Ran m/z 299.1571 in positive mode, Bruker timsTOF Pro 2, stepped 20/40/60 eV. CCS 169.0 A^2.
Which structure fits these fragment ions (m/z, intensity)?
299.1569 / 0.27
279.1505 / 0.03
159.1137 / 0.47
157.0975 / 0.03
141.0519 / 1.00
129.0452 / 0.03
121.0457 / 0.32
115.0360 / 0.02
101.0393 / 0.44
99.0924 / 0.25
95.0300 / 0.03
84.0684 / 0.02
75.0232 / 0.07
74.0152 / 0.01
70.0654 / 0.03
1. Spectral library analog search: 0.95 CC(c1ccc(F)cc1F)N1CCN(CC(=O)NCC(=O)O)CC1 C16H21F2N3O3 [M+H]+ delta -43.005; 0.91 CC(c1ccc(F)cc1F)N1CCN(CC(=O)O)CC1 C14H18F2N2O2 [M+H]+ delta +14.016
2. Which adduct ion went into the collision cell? [M+H]+
3. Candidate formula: C15H20F2N2O2
4. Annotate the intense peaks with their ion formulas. 159.1137 C7H15N2O2+; 157.0975 C7H13N2O2+; 141.0519 C8H7F2+; 99.0924 C5H11N2+; 75.0232 C6H3+
5. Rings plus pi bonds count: 6
6. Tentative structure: CC(c1ccc(F)cc1F)N1CCN(CCC(=O)O)CC1
7. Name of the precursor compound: 3-{4-[1-(2,4-difluorophenyl)ethyl]piperazin-1-yl}propanoic acid
